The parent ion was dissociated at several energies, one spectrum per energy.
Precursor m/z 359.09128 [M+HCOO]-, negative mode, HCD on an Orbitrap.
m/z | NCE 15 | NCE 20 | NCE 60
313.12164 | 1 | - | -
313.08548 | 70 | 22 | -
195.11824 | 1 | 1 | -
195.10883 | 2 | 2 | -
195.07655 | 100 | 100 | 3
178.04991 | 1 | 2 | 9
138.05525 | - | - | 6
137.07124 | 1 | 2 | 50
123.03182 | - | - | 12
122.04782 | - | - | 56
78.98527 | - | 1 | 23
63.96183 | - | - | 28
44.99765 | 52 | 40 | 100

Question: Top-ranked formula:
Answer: C13H18N2O5S
Question: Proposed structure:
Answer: COc1cn(CC(=O)NC2CCS(=O)(=O)C2)c(C)cc1=O
